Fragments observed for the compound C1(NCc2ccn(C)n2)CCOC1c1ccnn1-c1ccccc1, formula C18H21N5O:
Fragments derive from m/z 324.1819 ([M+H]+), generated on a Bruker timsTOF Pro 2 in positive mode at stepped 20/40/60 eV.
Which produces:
STRONG (over 30%): m/z 95.061	306.172
MEDIUM (5 to 30%): m/z 130.066	157.077	167.074	168.081	195.093	213.104	251.130	294.172	324.183
WEAK (up to 5%): m/z 212.118
CCS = 175.2
